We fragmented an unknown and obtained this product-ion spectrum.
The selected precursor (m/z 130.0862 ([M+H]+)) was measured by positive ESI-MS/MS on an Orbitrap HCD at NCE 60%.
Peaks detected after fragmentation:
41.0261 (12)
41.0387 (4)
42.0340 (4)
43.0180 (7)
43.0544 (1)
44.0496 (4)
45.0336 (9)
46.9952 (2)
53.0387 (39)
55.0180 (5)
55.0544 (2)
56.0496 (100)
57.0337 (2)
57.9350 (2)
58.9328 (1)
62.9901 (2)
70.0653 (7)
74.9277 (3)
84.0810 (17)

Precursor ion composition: C6H12NO2+
Characteristic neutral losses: CH2O2 (formic acid (or H2O + CO)) to 84.0810
Chemical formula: C6H11NO2
Ring/double-bond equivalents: 2
Candidate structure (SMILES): N(C)C1(C(=O)O)CCC1
